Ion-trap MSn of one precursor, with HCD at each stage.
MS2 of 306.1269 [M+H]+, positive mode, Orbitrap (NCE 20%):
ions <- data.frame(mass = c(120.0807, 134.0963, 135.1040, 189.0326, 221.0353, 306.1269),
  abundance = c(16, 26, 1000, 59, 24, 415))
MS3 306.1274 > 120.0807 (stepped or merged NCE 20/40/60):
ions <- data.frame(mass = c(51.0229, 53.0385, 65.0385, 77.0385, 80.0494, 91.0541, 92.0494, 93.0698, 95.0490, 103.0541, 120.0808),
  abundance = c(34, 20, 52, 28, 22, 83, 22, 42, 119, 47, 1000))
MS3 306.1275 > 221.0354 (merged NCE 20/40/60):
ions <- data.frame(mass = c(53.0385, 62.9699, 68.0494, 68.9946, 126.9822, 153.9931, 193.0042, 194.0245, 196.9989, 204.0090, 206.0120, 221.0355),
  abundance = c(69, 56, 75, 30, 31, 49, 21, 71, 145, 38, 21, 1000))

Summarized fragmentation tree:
C15H20N3O2S+ -(C7H10N2O2S)-> C8H10N+
1. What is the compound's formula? C15H19N3O2S
2. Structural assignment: CCc1cccc(C)c1NS(=O)(=O)c1cnc2n1CCC2
